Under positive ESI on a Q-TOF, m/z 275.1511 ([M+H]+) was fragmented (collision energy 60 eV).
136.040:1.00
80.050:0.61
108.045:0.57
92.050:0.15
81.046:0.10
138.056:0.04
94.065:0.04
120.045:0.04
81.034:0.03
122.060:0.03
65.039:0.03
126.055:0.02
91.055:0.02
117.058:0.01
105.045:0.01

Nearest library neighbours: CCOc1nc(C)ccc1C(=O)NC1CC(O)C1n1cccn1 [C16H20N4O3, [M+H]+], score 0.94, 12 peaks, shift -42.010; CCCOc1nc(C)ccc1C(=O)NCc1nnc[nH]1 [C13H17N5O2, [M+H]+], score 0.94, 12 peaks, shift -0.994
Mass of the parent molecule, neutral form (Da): 274.1430
Which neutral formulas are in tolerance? C11H19FN4O3 (-1.1 ppm), C12H23N2O3P (-2.9 ppm), C14H18N4O2 (+3.1 ppm), C14H26OS2 (+4.8 ppm), C9H19ClN8 (+6.2 ppm); 13 CHNOPSFCl formulas within 10 ppm
What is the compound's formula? C14H18N4O2
Functional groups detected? amide, pyridine, imidazole
Enter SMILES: CCOc1nc(C)ccc1C(=O)N(C)Cc1c[nH]cn1
